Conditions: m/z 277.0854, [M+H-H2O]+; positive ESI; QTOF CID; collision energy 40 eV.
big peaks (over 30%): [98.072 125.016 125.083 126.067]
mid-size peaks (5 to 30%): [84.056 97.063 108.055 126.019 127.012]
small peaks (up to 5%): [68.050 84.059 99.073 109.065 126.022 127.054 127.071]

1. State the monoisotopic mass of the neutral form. 294.0884
2. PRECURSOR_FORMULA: C13H14ClN4O+
3. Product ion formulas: 126.067 C5H8N3O+; 125.083 C5H9N4+; 125.016 C7H6Cl+
4. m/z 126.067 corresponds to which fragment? C5H8N3O+
5. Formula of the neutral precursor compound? C13H15ClN4O2
6. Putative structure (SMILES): Cc1nc(C(CO)NC(=O)Cc2ccc(Cl)cc2)n[nH]1
